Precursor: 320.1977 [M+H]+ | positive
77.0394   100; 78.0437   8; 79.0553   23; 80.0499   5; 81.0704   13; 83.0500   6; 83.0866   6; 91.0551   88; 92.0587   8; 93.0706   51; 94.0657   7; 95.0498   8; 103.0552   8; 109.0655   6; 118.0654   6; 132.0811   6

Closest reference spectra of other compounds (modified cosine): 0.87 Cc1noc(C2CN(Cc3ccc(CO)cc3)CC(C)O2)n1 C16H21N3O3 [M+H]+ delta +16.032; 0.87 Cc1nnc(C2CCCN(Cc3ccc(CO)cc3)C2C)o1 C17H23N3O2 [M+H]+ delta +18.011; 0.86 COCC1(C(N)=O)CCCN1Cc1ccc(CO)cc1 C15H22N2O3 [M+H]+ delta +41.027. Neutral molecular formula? C17H25N3O3. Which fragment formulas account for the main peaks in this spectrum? 95.0498 C6H7O+, 94.0657 C6H8N+, 93.0706 C7H9+, 91.0551 C7H7+, 83.0500 C5H7O+, 81.0704 C6H9+, 79.0553 C6H7+, 77.0394 C6H5+. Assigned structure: O=C(Cc1noc(C2CC23CCOCC3)n1)NC1CCCCC1. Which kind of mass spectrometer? Bruker timsTOF Pro 2. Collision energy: 60 eV. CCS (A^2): 187.5.
